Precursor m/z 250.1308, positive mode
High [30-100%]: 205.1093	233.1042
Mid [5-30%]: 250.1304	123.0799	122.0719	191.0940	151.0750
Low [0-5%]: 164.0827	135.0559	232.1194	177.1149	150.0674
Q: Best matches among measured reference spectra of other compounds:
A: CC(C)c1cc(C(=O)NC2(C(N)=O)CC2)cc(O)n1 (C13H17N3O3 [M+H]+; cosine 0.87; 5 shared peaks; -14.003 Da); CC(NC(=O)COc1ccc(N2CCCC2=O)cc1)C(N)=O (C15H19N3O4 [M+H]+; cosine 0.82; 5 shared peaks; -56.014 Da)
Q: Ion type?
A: [M+H]+
Q: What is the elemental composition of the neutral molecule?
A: C11H15N5O2
Q: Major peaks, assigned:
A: 233.1042 C11H13N4O2+, 205.1093 C10H13N4O+, 191.0940 C9H11N4O+, 122.0719 C6H8N3+
Q: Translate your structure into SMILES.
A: CNc1nc(C)cc(C(=O)NC2(C(N)=O)CC2)n1
Q: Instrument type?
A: Bruker timsTOF Pro 2
Q: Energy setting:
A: 20 eV
